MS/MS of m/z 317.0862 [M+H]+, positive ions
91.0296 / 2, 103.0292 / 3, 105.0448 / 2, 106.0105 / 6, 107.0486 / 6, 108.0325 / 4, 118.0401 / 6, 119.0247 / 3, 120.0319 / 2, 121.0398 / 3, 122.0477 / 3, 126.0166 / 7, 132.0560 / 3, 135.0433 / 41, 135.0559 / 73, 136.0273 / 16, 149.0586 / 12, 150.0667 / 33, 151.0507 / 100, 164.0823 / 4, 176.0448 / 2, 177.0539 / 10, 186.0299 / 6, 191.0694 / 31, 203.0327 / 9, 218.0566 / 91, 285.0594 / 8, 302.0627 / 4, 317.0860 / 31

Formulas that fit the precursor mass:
C11H18F2O6S (-0.9 ppm), C8H17ClN4O7 (+1.1 ppm), C12H11F3N4O3 (+1.9 ppm), C10H17FO10 (-5.2 ppm), C18H9FN4O (+9.1 ppm); 64 CHNOPSFCl formulas within 10 ppm
Composition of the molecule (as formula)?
C12H11F3N4O3
Give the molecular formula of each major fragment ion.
302.0627 C11H9F3N4O3+, 285.0594 C11H8F3N4O2+, 218.0566 C10H8N3O3+, 186.0299 C9H4N3O2+, 150.0667 C7H8N3O+, 126.0166 C3H3F3NO+, 118.0401 C6H4N3+, 106.0105 C3H2F2NO+
Write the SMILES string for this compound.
C(NC(=O)Cc1nc(-c2ccc(OC)nc2)no1)C(F)(F)F
Instrument:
Bruker timsTOF Pro 2
Collision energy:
40 eV
CCS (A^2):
172.9
